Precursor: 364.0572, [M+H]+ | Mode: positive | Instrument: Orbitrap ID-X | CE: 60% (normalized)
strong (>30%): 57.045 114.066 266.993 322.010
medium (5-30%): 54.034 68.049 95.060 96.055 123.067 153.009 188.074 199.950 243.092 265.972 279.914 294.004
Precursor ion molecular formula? C15H16BrFN5+
Propose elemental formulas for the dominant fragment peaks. 322.010 C12H10BrFN5+, 243.092 C12H10FN5+, 95.060 C5H7N2+
Best-fit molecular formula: C15H15BrFN5
Candidate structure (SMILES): c1nc(-c2ccc(Br)cc2F)[nH]c1-c1nc(C)nn1C(C)C
